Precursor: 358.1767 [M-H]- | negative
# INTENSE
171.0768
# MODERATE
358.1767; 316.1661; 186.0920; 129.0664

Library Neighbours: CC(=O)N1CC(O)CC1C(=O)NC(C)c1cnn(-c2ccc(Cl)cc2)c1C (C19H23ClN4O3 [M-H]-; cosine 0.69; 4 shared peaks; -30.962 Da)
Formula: C19H25N3O4
Neutral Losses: C2H2O (ketene) to 316.1661
Groups: amide; alcohol; benzene ring; pyrrolidine
Smiles: c1cc(NC(=O)C2CC2)ccc1C(C)NC(=O)C1CC(O)CN1C(C)=O
Name: (2R,4R)-1-acetyl-N-[1-(4-cyclopropaneamidophenyl)ethyl]-4-hydroxypyrrolidine-2-carboxamide
Instrument: Orbitrap ID-X
Collision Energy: NCE 20%
